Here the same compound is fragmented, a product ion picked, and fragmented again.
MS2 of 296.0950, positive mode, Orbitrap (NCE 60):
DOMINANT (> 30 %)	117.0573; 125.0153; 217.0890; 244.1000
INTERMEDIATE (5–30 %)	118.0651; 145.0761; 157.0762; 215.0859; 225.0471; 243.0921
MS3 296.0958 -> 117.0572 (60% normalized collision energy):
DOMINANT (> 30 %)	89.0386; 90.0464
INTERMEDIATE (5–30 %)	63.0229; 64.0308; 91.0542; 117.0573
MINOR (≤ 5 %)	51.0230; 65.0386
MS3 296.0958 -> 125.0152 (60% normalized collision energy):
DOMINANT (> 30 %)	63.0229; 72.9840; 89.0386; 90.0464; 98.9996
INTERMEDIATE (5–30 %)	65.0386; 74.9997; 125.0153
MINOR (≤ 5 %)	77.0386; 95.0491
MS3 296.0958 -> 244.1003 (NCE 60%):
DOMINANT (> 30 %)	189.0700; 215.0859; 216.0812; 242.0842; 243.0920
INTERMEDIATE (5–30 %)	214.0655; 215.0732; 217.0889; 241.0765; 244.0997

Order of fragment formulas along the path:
C17H15ClN3+ -(C9H8ClN2)-> C8H7N+
C17H15ClN3+ -(C10H9N3)-> C7H6Cl+
C17H15ClN3+ -(ClH3N)-> C17H12N2+
Q: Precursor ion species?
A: [M+H-H2O]+
Q: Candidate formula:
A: C17H16ClN3O
Q: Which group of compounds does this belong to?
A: Diphenylmethanes
Q: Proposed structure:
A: NCC(O)(c1ccc(Cl)cc1)c1ccc(-c2cn[nH]c2)cc1
